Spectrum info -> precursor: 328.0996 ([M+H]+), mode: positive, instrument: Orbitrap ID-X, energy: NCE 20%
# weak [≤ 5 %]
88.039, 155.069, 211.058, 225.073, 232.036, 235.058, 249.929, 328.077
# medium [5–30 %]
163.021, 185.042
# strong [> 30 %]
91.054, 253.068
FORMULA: C18H17NO3S
SMILES: O=C(COCc1ccccc1)NCc1cc(-c2ccoc2)cs1
